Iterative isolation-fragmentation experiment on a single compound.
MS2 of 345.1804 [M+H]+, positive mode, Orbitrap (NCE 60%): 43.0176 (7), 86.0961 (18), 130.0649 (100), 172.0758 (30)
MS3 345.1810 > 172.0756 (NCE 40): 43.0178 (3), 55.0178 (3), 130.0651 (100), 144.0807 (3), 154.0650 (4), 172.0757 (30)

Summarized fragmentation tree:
C19H25N2O4+ -(C8H15NO3)-> C11H10NO+
Question: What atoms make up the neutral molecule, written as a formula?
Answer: C19H24N2O4
Question: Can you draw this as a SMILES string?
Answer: CC(=O)c1cn(CCC(=O)NC(CC(C)C)C(=O)O)c2ccccc12
